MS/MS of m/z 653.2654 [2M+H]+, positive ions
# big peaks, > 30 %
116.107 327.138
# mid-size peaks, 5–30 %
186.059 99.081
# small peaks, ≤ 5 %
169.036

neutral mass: 326.1300
formula: C15H22N2O4S
smiles: N(Cc1ccc(S(C)(=O)=O)cc1)C(=O)NC(C)C1CCCO1
instrument: Bruker timsTOF Pro 2
collision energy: 40 eV
ccs: 239.1
